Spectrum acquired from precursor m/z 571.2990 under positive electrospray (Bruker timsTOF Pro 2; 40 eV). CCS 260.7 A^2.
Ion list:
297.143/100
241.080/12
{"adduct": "[2M+Na]+", "formula": "C13H18N6O", "groups": "amide, pyrazole", "smiles": "CC(C)(C)n1nc(C(=O)Nc2nnc[nH]2)cc1C1CC1"}
